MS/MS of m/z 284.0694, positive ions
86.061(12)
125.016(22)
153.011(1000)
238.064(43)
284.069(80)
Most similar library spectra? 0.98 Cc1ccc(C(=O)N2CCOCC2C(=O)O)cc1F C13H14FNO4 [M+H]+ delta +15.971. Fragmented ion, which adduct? [M+H]+. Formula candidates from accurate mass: C13H14ClNO4 (+3.5 ppm), C11H16ClF2NOS (+4.3 ppm), C8H15Cl2N5O2 (+6.5 ppm); 40 CHNOPSFCl formulas within 10 ppm. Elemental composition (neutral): C13H14ClNO4. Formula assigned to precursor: C13H15ClNO4+. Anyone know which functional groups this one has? carboxylic acid; amide; benzene ring; morpholine; aryl chloride. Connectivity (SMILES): Cc1cc(C(=O)N2CCOC(C(=O)O)C2)ccc1Cl. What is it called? 4-(4-chloro-3-methylbenzoyl)morpholine-2-carboxylic acid. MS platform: Bruker timsTOF Pro 2. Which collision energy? 20 eV. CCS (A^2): 161.5.
